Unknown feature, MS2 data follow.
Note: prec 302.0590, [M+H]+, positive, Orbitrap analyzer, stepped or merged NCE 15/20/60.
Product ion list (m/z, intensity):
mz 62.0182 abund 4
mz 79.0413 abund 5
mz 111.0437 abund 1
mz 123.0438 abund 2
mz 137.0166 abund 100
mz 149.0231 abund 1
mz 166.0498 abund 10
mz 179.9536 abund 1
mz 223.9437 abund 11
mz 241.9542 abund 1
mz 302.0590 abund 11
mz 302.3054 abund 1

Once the [M+H]+ adduct is accounted for, M = 302.0590 - 1.0073 = 301.0517 Da.
Taking C14H11N3O3S from the 29 candidates at 5 ppm (-1.3 ppm error, RDBE 11).
Sub-formulas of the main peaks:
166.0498 C8H8NO3+, loss of C6H4N2S
137.0166 C6H5N2S+, loss of C8H7NO3
79.0413 C5H5N+, loss of C9H7N2O3S
Candidate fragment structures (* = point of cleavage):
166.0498 *NC(=O)c1ccc2c(c1)OCO2
137.0166 *C(=S)Nc1cccnc1
79.0413 *c1cccnc1
Verdict: N(C(=S)NC(=O)c1ccc2c(c1)OCO2)c1cccnc1 (formula C14H11N3O3S).
